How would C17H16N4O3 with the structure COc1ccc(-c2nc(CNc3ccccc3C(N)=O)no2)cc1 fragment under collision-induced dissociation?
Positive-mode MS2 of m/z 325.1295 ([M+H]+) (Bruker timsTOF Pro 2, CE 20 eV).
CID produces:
Peak m/z: 132.0446, 135.0445, 149.0712, 290.0940, 308.1037
I: 50, 84, 36, 3, 100
